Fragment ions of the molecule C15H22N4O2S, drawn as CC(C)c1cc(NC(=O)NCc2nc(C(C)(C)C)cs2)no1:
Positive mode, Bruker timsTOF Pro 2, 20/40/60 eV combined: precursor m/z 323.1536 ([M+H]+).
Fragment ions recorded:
99.026 10
113.042 13
127.087 7 "C6H11N2O+"
153.066 100 "C7H9N2O2+"
154.069 83 "C8H12NS+"
171.096 54 "C8H15N2S+"
197.075 11 "C9H13N2OS+"
323.154 42 "C15H23N4O2S+"
